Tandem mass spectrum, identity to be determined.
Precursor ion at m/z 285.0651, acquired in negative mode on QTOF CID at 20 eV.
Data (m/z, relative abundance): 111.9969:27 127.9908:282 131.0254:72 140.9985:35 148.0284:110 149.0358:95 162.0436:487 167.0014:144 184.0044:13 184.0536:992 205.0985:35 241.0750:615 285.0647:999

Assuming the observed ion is [M-H]-, M is 285.0651 + 1.0073 = 286.0724 Da.
Accurate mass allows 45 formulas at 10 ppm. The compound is C12H15ClN2O4 (+1.2 ppm, 6 rings plus double bonds).
Formulas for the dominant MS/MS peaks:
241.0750 C11H14ClN2O2-, loss of carbon dioxide (CO2)
205.0985 C11H13N2O2-, loss of CHClO2
184.0536 C9H11ClNO-, loss of C3H3NO3
167.0014 C7H4ClN2O-, loss of C5H10O3
162.0436 C8H6N2O2-, loss of C4H8ClO2
149.0358 C7H5N2O2-, loss of C5H9ClO2
148.0284 C7H4N2O2-, loss of C5H10ClO2
131.0254 C7H3N2O-, loss of C5H11ClO3
127.9908 C5H3ClNO-, loss of C7H11NO3
Taken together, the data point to CC(C)COc1ncc(C(=O)NCC(=O)O)cc1Cl (C12H15ClN2O4).
Isomers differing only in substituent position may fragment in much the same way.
